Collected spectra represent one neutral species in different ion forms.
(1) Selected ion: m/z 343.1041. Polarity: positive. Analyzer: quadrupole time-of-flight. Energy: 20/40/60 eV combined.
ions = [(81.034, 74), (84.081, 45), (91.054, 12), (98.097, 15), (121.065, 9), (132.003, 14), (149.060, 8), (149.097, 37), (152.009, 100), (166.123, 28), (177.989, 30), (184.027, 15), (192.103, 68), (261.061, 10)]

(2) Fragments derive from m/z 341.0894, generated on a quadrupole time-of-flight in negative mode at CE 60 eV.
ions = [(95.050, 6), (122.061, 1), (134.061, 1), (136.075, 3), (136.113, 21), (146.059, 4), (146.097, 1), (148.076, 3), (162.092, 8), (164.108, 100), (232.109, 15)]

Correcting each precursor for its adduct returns 342.0968 from 343.1041 as [M+H]+, 342.0967 from 341.0894 as [M-H]-.
formula: C14H16F2N4O2S
fragments: from the [M-H]- precursor, 164.108 C10H14NO-; 162.092 C10H12NO-; 146.059 C9H8NO-; 136.113 C9H14N-; 95.050 C6H7O-
name: N-[5-(difluoromethyl)-1,3,4-thiadiazol-2-yl]-2-(furan-2-yl)-4-methylpiperidine-1-carboxamide
smiles: CC1CCN(C(=O)Nc2nnc(C(F)F)s2)C(c2ccco2)C1
